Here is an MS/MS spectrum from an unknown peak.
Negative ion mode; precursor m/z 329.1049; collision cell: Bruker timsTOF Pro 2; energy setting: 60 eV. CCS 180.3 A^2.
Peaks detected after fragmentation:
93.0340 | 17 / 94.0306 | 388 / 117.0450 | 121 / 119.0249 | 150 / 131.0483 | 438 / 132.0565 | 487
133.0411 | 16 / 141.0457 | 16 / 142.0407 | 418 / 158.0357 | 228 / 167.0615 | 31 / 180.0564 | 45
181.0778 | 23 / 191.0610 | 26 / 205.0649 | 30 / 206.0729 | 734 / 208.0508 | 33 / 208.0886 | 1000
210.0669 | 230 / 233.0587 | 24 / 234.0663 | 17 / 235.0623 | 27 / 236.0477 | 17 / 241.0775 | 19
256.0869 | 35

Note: [M-H]- assumed; M = 329.1049 + 1.0073 = 330.1122 Da.
Formula: C19H14N4O2, +1.5 ppm, RDBE 15 (one of 66 candidates at 10 ppm).
Explained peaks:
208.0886 C13H10N3-, loss of C6H3NO2
206.0729 C13H8N3-, loss of C6H5NO2
158.0357 C8H4N3O-, loss of C11H9NO
142.0407 C8H4N3-, loss of C11H9NO2
132.0565 C7H6N3-, loss of C12H7NO2
119.0249 C6H3N2O-, loss of C13H10N2O
94.0306 C5H4NO-, loss of C14H9N3O
Identified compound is 6-hydroxy-N-(1-phenyl-1H-1,3-benzodiazol-2-yl)pyridine-3-carboxamide; C19H14N4O2; O=C(Nc1nc2ccccc2n1-c1ccccc1)c1ccc(O)nc1
